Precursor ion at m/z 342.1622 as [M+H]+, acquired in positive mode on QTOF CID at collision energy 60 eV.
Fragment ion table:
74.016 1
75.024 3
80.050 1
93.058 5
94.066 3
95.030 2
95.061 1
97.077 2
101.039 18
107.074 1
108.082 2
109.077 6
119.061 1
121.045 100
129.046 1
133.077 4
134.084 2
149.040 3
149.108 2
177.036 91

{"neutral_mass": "341.1540", "precursor_ion": "C19H21FN3O2+", "fragments": "177.036 C10H6FO2+, 149.040 C9H6FO+, 121.045 C8H6F+", "formula": "C19H20FN3O2", "name": "4-[1-(7-fluoro-4-methyl-1-benzofuran-2-carbonyl)pyrrolidin-2-yl]-3,5-dimethyl-1H-pyrazole", "smiles": "c12cc(C(=O)N3CCCC3c3c(C)n[nH]c3C)oc1c(F)ccc2C"}
